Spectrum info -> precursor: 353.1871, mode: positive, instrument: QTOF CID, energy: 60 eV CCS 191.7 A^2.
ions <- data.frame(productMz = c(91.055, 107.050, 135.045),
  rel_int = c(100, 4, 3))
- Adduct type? [M+H]+
- Give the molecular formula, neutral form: C21H24N2O3
- Fragmentation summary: 107.050 C7H7O+, 91.055 C7H7+
- Telltale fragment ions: 91.055 = benzyl/tropylium
- List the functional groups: carboxylic acid, amide, tertiary amine, benzene ring, piperidine
- Canonical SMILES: N1(Cc2ccccc2)CCCC(C(=O)NCc2ccc(C(=O)O)cc2)C1
